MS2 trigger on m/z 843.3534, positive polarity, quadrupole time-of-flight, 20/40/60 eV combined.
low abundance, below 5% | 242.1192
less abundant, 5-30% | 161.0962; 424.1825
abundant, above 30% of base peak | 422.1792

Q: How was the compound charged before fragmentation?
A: [2M+H]+
Q: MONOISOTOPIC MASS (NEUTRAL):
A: 421.1726
Q: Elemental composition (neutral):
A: C20H22F3N5O2
Q: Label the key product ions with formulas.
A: 161.0962 C11H13O+
Q: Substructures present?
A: methoxy, tertiary amine, benzene ring, pyrrolidine, pyrimidine, trifluoromethyl
Q: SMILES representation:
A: CCOc1cc(CN2CCCC2c2cccc(OC)c2)nc2nc(C(F)(F)F)nn12
